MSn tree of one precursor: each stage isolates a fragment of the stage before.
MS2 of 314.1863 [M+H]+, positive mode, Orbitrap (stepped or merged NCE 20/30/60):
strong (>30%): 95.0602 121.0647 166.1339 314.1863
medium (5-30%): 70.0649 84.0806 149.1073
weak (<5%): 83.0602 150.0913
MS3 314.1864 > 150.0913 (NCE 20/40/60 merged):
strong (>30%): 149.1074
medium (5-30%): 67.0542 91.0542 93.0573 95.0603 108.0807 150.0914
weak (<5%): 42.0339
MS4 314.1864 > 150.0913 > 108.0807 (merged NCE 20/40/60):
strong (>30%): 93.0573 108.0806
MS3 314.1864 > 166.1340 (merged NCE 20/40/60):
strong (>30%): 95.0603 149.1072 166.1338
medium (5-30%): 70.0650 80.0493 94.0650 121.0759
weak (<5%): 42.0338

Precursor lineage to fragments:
C18H24N3O2+ -(C9H12N2O)-> C9H12NO+ -(C2H2O)-> C7H10N+
C18H24N3O2+ -(C9H8O2)-> C9H16N3+
Question: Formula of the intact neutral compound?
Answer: C18H23N3O2
Question: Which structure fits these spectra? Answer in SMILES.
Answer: COc1ccc(CC(=O)N2CCCC(c3cnn(C)c3)C2)cc1
